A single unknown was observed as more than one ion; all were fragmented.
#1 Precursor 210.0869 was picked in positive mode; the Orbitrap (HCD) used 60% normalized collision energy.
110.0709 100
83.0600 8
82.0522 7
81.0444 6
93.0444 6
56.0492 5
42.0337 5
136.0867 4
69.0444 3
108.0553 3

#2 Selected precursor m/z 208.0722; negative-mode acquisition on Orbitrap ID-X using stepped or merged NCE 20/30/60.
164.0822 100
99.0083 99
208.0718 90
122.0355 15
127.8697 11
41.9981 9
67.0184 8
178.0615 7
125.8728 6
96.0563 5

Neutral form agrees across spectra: 209.0796 from 210.0869 as [M+H]+; 209.0795 from 208.0722 as [M-H]-.
Question: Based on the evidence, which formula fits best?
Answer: C9H11N3O3
Question: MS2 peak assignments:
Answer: from the [M-H]- precursor, 164.0822 C8H10N3O-, 122.0355 C5H4N3O-, 99.0083 C4H3O3-, 67.0184 C4H3O-, 41.9981 CNO-
Question: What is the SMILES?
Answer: Cn1ccc(N2CC(C(=O)O)CC2=O)n1
